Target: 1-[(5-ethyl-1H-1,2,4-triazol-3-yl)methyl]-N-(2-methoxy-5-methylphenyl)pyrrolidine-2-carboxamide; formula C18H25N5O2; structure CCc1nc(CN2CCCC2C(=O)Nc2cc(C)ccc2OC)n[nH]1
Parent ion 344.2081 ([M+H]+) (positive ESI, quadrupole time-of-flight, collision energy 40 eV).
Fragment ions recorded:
70.066 : 6 = C4H8N+; 82.066 : 6 = C5H8N+; 110.072 : 20 = C5H8N3+; 179.130 : 100 = C9H15N4+
